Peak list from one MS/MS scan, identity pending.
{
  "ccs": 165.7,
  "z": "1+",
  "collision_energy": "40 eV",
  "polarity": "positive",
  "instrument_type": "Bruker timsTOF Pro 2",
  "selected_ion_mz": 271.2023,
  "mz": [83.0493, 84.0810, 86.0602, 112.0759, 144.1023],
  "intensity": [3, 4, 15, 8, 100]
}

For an [M+H]+ ion, the uncharged species has mass 271.2023 - 1.0073 = 270.1950 Da.
10 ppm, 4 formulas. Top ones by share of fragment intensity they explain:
C14H26N2O3 +2.5 ppm, 100%
C12H23FN6 -6.7 ppm, 24%
C14H26F4 -7.6 ppm, 0%
C7H23FN8O2 +8.2 ppm, 0%
C14H26N2O3 accounts for m/z 144.1023 as C7H14NO2+, something the runner-up C12H23FN6 cannot do.
The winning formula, C14H26N2O3, shows a +2.5 ppm deviation and RDBE 3.
Going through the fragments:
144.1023 C7H14NO2+, loss of C7H13NO
112.0759 C6H10NO+, loss of C8H17NO2
86.0602 C4H8NO+, loss of C10H19NO2
84.0810 C5H10N+, loss of C9H17NO3; tetrahydropyridinium (piperidine type)
83.0493 C5H7O+, loss of C9H20N2O2
Which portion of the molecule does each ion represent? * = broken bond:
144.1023 *CN1CC(OC)CC1CO
84.0810 *C1CCCCN1*
The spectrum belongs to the C14H26N2O3 compound COC1CC(CO)N(CC(=O)N2CCCCC2C)C1.
